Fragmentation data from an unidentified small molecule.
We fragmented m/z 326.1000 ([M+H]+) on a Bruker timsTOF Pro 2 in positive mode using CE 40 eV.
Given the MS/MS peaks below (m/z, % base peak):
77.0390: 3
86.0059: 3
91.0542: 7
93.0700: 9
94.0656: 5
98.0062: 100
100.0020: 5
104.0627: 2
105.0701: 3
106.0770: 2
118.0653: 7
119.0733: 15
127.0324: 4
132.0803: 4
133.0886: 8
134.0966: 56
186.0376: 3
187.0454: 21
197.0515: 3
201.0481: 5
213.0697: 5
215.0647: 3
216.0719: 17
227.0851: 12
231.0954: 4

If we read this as [M+H]+, the neutral should be 326.1000 - 1.0073 = 325.0927 Da.
10 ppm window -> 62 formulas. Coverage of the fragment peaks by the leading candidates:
C11H20FN3O3S2 -0.9 ppm, 91%
C9H14F3N7OS -1.7 ppm, 98%
C12H13F2N7S +1.9 ppm, 98%
C14H19N3O2S2 +2.6 ppm, 98%
C12H21FNO4PS +4.4 ppm, 90%
Fragment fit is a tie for C14H19N3O2S2 and C12H13F2N7S. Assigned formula C14H19N3O2S2 (+2.6 ppm, RDBE 7).
Main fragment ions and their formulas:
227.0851 C10H15N2O2S+, loss of C4H5NS
134.0966 C9H12N+, loss of C5H8N2O2S2
133.0886 C9H11N+, loss of C5H9N2O2S2
119.0733 C8H9N+, loss of C6H11N2O2S2
118.0653 C8H8N+, loss of C6H12N2O2S2
98.0062 C4H4NS+, loss of C10H16N2O2S
93.0700 C7H9+, loss of C7H11N3O2S2
Pieces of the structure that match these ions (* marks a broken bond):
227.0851 *N(C)S(=O)(=O)c1ccc(C)c(N(C)C)c1
134.0966 *c1ccc(C)c(N(C)C)c1
133.0886 *c1ccc(C)c(N(C)C)c1
98.0062 *Cc1nccs1
Conclusion: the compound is Cc1ccc(S(=O)(=O)N(C)Cc2nccs2)cc1N(C)C, formula C14H19N3O2S2.
